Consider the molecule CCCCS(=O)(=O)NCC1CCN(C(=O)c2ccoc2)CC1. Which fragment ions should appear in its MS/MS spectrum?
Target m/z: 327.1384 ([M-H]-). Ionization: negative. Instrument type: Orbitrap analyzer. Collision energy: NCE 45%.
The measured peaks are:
41.998, 0.02 <CNO->
48.975, 0.04 <HOS->
61.970, 0.03 <NOS->
63.962, 0.36 <O2S->
64.970, 0.67 <HO2S->
67.018, 0.13 <C4H3O->
78.973, 0.02 <HNO2S->
79.981, 0.39 <H2NO2S->
91.981, 0.10 <CH2NO2S->
110.024, 0.05 <C5H4NO2->
121.032, 0.03 <C4H9O2S->
136.043, 1.00 <C4H10NO2S->
175.054, 0.04 <C6H11N2O2S->
178.087, 0.08 <C10H12NO2->
207.113, 0.07 <C11H15N2O2->
233.132, 0.03 <C10H21N2O2S->
253.065, 0.07 <C11H13N2O3S->
271.075, 0.12 <C11H15N2O4S->
327.138, 0.10 <C15H23N2O4S->
